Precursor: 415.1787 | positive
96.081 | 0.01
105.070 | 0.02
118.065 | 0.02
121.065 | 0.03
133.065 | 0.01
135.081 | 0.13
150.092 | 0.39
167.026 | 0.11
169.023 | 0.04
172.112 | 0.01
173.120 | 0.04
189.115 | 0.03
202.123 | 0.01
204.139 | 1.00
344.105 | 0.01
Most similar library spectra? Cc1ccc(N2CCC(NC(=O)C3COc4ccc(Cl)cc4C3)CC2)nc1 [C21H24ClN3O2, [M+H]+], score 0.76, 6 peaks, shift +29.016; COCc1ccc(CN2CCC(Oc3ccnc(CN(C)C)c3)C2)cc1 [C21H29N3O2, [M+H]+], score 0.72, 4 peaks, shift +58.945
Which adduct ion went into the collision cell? [M+H]+
Formula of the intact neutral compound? C23H27ClN2O3
What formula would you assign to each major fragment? 204.139 C13H18NO+, 150.092 C9H12NO+, 135.081 C9H11O+
What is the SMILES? COc1ccc(C(CN2CCCC2)NC(=O)Cc2cc(Cl)cc3c2OCC3)cc1
MS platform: Bruker timsTOF Pro 2
CE: 40 eV
CCS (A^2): 201.9
